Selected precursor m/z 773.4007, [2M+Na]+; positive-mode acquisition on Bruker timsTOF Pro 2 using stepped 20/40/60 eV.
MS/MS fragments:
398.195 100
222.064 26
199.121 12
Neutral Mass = 375.2059
Fragments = 398.195 C22H25N5NaO+; 222.064 C11H9N3NaO+; 199.121 C11H16N2Na+
Formula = C22H25N5O
Rdbe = 13
Smiles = O=C(Nc1ccn(Cc2ccccc2)n1)N1CCCC(Nc2ccccc2)C1
